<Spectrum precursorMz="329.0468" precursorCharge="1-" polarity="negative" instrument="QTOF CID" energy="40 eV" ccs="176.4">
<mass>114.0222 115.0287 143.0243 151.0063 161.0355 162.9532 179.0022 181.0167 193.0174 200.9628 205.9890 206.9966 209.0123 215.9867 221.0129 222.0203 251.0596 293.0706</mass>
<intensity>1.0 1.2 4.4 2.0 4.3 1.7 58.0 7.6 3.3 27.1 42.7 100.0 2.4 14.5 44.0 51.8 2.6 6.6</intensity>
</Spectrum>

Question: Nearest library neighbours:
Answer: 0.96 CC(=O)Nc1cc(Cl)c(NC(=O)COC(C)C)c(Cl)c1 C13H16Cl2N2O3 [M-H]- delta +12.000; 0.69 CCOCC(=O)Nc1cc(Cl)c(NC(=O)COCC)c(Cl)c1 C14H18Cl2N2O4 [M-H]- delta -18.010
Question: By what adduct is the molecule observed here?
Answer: [M-H]-
Question: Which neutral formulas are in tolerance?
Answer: C10H19O8PS (+0.8 ppm), C14H16Cl2N2O3 (+0.8 ppm), C12H11F5O5 (+4.3 ppm), C8H10F4N6O2S (+5.7 ppm), C16H12FN2O3P (-8.7 ppm); 102 CHNOPSFCl formulas within 10 ppm
Question: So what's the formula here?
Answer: C14H16Cl2N2O3
Question: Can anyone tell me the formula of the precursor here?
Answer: C14H15Cl2N2O3-
Question: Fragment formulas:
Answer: 293.0706 C14H14ClN2O3-; 221.0129 C10H6ClN2O2-; 206.9966 C9H4ClN2O2-; 205.9890 C9H3ClN2O2-; 200.9628 C7H3Cl2N2O-; 181.0167 C8H6ClN2O-; 179.0022 C8H4ClN2O-; 143.0243 C8H3N2O-
Question: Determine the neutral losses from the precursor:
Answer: ClH (hydrogen chloride) to 293.0706
Question: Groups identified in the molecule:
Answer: amide; benzene ring; aryl chloride
Question: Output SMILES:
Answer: CC(=O)Nc1cc(Cl)c(NC(=O)COCC2CC2)c(Cl)c1
